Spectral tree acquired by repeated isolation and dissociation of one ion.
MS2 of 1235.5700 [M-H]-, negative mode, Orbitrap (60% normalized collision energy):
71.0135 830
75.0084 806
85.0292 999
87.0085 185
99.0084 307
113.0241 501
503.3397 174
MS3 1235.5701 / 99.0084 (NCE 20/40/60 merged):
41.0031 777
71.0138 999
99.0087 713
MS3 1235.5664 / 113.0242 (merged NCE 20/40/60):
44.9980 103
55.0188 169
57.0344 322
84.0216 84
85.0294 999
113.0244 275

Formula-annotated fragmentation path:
C58H91O28-, minus C54H88O25 gives C4H3O3-
C58H91O28-, minus C53H86O25 gives C5H5O3-
{"formula": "C58H92O28", "class": "Lipids and lipid-like molecules > Prenol lipids > Terpene glycosides", "name": "Butyroside C", "smiles": "CC1OC(OC2C(O)COC(OC3C(C)OC(OC4C(OC(=O)C56CCC(C)(C)CC5C5=CCC7C8(C)CC(O)C(OC9OC(C(=O)O)C(O)C(O)C9O)C(C)(CO)C8C(O)CC7(C)C5(C)CC6)OCC(O)C4O)C(O)C3O)C2O)C(O)C(O)C1O", "reported_from": "Mimusops laurifolia, Mimusops elengi"}
